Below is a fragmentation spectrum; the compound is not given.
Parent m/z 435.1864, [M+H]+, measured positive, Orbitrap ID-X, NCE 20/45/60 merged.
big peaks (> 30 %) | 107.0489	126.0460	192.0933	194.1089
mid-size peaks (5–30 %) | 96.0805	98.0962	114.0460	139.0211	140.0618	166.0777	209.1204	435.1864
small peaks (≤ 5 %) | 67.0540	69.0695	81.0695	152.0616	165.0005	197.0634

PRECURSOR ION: C21H28FN4O3S+
FORMULA: C21H27FN4O3S
RDBE: 10
GROUPS: amide; aniline nitrogen; benzene ring; piperidine; pyrimidine; aryl fluoride
SMILES: CC(C)S(=O)(=O)c1ccc(CC(=O)NCC2CCN(c3ncc(F)cn3)CC2)cc1
